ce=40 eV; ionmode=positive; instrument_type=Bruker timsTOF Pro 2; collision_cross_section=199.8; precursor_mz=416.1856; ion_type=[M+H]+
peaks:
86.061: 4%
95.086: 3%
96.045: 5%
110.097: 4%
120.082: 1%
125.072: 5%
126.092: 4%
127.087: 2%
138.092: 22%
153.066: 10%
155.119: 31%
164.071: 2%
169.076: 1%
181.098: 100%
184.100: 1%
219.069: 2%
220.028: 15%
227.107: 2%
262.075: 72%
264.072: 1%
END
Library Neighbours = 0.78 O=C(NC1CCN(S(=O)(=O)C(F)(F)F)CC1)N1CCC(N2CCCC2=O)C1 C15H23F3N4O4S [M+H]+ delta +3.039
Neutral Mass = 415.1775
Formula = C21H26ClN5O2
Precursor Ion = C21H27ClN5O2+
Smiles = CC(C)c1c(NC(=O)N2CCC(N3CCCC3=O)C2)cnn1-c1ccccc1Cl
